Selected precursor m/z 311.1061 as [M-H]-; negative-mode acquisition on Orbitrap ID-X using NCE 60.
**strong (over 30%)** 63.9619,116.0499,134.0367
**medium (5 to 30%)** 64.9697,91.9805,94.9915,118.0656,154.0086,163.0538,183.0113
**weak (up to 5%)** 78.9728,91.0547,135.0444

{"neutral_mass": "312.1144", "formula": "C14H20N2O4S", "groups": "carboxylic acid, sulfonamide, benzene ring, piperidine", "smiles": "O=C(O)c1cccc(CCNS(=O)(=O)N2CCCCC2)c1"}
